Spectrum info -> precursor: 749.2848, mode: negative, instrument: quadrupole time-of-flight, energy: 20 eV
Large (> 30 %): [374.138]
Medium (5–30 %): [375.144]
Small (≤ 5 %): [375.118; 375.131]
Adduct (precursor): [2M-H]-. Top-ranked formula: C18H22ClN5O2.
